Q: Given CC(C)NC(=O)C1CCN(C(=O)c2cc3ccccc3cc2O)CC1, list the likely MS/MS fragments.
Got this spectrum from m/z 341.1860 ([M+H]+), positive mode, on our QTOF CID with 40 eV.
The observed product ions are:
171.0447 [100]
112.0761 [41]
115.0545 [21]
171.1499 [15]
84.0808 [7]
143.0498 [6]
Ion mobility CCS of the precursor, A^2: 185.0
